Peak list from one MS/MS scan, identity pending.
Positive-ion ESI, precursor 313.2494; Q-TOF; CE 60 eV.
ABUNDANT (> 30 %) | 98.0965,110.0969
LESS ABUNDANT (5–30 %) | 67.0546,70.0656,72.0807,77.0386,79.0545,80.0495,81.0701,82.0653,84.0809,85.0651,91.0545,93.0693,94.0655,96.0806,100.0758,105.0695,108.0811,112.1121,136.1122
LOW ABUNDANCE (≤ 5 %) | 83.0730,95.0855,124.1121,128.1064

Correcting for [M+H]+, the parent compound comes out at 313.2494 - 1.0073 = 312.2421 Da.
Elemental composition C17H32N2O3 (+2.7 ppm, RDBE 3), picked from 5 formulas within 10 ppm.
Product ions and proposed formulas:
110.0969 C7H12N+, loss of C10H21NO3
100.0758 C5H10NO+, loss of C12H23NO2; methylene-morpholinium
98.0965 C6H12N+, loss of C11H21NO3
81.0701 C6H9+, loss of C11H24N2O3
79.0545 C6H7+, loss of C11H26N2O3
77.0386 C6H5+, loss of C11H28N2O3
70.0656 C4H8N+, loss of C13H25NO3
Proposed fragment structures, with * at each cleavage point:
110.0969 *CNC(C)C1(*)CCC1
81.0701 *C(C)C1(*)CCC1
79.0545 *C(C)C1(*)CCC1
The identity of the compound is COC1(C(C)NCC2(CO)COCC3(CCC3)N2C)CCC1, formula C17H32N2O3.
Caveat: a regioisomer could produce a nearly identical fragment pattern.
